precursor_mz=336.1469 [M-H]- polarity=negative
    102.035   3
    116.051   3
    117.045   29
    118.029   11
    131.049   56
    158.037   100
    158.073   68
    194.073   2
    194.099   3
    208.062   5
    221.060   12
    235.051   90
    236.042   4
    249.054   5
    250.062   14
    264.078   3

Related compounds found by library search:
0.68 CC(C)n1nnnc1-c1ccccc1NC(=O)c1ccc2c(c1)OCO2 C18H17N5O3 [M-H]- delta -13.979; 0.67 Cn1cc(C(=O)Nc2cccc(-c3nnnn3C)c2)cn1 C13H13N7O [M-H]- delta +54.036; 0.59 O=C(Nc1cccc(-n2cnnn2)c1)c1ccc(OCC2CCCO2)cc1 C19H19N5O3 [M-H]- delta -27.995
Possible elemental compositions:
C18H19N5O2 (+0.9 ppm), C14H27NO6S (-5.1 ppm), C15H29ClNO3P (-9.4 ppm); 38 CHNOPSFCl formulas within 10 ppm
Molecular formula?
C18H19N5O2
Anyone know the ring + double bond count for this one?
12
Best-matching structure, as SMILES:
COc1ccc(C(=O)Nc2ccccc2-c2nnnn2C(C)C)cc1
MS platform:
Bruker timsTOF Pro 2
CE:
60 eV
Collision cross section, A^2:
190.7
